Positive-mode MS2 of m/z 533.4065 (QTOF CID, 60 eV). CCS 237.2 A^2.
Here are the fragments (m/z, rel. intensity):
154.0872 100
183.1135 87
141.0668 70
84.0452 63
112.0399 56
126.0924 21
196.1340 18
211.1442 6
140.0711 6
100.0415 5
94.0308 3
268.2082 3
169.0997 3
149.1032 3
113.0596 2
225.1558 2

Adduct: [2M+H]+
Neutral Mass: 266.1994
Precursor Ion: C30H53N4O4+
Fragments: 211.1442 C11H19N2O2+; 196.1340 C11H18NO2+; 183.1135 C9H15N2O2+; 154.0872 C8H12NO2+; 141.0668 C6H9N2O2+; 126.0924 C7H12NO+; 112.0399 C5H6NO2+; 84.0452 C4H6NO+
Formula: C15H26N2O2
Rdbe: 4
Groups: amide; lactam
Smiles: CC(C)N1CC(C(=O)N2CC(C)(C)C2(C)C)CC1=O
